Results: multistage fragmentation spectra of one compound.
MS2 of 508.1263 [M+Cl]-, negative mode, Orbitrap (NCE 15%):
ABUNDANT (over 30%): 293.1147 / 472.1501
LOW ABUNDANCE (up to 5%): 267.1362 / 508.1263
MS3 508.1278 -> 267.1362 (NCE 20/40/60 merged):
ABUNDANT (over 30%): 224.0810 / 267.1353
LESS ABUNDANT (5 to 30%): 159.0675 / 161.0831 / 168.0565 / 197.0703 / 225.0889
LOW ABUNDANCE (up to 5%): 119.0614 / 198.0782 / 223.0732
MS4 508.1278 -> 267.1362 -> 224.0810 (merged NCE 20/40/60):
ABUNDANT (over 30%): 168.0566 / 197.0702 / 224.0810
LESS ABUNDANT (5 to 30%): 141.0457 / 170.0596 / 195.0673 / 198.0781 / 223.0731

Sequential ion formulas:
C22H19ClF4N7O- -(C8H4ClF4NO)-> C14H15N6- -(C3H7)-> C11H8N6-
Q: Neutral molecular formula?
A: C22H19F4N7O
Q: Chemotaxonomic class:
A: Organoheterocyclic compounds > Azoles > Pyrazoles
Q: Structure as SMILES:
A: CC(C)n1nc(-c2ccc(NC(=O)Nc3cc(C(F)(F)F)ccc3F)cc2)c2c(N)ncnc21
Q: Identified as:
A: AD80
